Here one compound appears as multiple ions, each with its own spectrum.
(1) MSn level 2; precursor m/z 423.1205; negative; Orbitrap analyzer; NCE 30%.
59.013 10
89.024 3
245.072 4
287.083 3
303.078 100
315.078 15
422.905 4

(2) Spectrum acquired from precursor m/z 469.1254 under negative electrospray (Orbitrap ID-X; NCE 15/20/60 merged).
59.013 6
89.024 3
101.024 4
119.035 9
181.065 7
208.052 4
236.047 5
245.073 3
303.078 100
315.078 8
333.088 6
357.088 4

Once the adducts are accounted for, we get 424.1278 from 423.1205 as [M-H]-; 424.1272 from 469.1254 as [M+HCOO]-.
1. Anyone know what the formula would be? C21H25ClO7
2. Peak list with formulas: from the [M+HCOO]- precursor, 333.088 C18H18ClO4-, 315.078 C18H16ClO3-, 303.078 C17H16ClO3-, 181.065 C13H9O-, 119.035 C4H7O4-
3. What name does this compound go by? Dapagliflozin impurity
4. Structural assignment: Clc1ccc(C2(O)OC(CO)C(O)C(O)C2O)cc1Cc1ccc(OCC)cc1
